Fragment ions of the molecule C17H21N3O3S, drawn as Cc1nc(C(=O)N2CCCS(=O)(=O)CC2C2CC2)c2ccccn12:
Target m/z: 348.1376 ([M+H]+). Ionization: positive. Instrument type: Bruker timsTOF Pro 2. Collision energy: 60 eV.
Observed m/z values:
{"mass_to_charge": [159.0558,158.0717,131.0611,119.0375,105.0459,104.0503,90.0347,78.0346],
 "rel_int": [100,2,99,25,34,17,21,6],
 "label": ["C9H7N2O+","C9H8N3+","C8H7N2+","","","C7H6N+","C6H4N+","C5H4N+"]}
